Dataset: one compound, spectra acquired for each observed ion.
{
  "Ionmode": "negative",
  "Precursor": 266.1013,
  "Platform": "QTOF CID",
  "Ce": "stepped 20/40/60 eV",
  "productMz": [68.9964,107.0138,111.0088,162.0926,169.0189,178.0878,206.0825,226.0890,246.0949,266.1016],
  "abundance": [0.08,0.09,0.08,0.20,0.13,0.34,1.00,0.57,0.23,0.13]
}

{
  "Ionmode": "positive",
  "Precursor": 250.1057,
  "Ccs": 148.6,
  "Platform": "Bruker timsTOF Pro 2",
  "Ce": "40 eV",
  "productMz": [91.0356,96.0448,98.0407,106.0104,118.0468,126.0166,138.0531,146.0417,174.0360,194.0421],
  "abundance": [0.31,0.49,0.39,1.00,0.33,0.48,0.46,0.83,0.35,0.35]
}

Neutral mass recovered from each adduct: 267.1086 from 266.1013 as [M-H]-; 267.1090 from 250.1057 as [M+H-H2O]+.
What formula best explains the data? C11H16F3NO3
What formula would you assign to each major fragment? from the [M+H-H2O]+ precursor, 146.0417 C6H6F2NO+, 138.0531 C5H7F3N+, 126.0166 C3H3F3NO+, 106.0104 C3H2F2NO+, 96.0448 C5H6NO+
Any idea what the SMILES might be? CCCCN(CC(F)(F)F)C(=O)C1CC1C(=O)O
